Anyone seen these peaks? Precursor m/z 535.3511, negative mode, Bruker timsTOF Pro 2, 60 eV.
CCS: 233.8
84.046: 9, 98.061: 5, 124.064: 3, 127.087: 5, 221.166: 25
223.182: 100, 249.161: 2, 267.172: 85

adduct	[2M-H]-
formula	C14H24N2O3
groups	carboxylic acid, amide, secondary amine
smiles	C1CCCCC(NCCNC(=O)C2CC2C(=O)O)C1
name	rac-(1R,2R)-2-{[2-(cycloheptylamino)ethyl]carbamoyl}cyclopropane-1-carboxylic acid
